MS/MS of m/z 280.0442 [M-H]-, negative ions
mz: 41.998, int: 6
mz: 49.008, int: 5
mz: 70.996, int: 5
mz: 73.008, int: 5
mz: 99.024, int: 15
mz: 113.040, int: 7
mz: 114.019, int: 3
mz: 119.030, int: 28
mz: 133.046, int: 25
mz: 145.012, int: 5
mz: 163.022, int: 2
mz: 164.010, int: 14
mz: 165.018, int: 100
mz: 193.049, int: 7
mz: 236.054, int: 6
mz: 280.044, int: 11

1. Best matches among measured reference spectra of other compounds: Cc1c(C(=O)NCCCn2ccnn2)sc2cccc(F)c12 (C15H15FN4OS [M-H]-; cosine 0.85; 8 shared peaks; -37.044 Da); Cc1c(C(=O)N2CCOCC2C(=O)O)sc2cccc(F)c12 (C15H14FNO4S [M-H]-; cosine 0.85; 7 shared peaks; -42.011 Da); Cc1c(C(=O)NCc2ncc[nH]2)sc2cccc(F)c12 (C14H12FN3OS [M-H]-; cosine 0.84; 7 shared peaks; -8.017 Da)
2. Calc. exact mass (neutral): 281.0522
3. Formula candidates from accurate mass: C10H10F3NO5 (+1.3 ppm), C10H17Cl2N3S (-1.9 ppm), C13H12FNO3S (-2.5 ppm), C8H15N3O4S2 (+3.8 ppm), C7H12ClN5O5 (-4.3 ppm); 19 CHNOPSFCl formulas within 5 ppm
4. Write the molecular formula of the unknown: C13H12FNO3S
5. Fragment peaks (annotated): 165.018 C9H6FS-; 164.010 C9H5FS-; 41.998 CNO-
6. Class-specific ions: 41.998 = cyanate
7. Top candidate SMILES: Cc1c(C(=O)NC(C)C(=O)O)sc2ccc(F)cc12
8. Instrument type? Orbitrap ID-X, MSn scans merged into one pseudo-MS2
9. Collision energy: merged NCE 20/30/40/60
